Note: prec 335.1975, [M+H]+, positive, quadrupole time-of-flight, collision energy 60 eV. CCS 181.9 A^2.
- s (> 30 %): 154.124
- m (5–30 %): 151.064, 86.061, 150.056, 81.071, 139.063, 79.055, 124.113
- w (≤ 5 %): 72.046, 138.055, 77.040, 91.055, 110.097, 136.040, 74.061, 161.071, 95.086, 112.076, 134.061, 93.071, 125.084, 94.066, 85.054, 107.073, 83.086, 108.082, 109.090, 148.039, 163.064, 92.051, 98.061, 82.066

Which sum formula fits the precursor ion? C18H27N2O4+. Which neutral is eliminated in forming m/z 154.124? C9H11NO3. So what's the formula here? C18H26N2O4. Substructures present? amide, methoxy, tertiary amine, benzene ring, morpholine. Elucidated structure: COc1ccc(OC)c(NC(=O)CN2CCOC3CCCCC32)c1.
